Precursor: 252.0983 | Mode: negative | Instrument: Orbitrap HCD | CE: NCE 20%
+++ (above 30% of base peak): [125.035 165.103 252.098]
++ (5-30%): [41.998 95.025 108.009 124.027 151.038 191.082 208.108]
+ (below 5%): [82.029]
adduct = [M-H]-
neutral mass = 253.1063
precursor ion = C11H14N3O4-
fragments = 125.035 C5H5N2O2-; 124.027 C5H4N2O2-; 41.998 CNO-
diagnostic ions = 41.998 = cyanate
formula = C11H15N3O4
rdbe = 6
groups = carboxylic acid, amide
name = (2S)-4-methyl-2-[(6-oxo-1,6-dihydropyridazin-3-yl)formamido]pentanoic acid
smiles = C(C)(C)CC(NC(=O)c1ccc(=O)[nH]n1)C(=O)O
